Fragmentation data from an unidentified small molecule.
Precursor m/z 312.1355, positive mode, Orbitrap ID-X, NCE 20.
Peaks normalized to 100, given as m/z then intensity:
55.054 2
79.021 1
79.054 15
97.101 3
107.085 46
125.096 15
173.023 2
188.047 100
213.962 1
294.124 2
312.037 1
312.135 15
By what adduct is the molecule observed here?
[M+H]+
Neutral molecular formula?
C16H22ClNO3
What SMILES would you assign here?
C1CCC(CCC(=O)Nc2cc(OC)c(Cl)cc2OC)C1
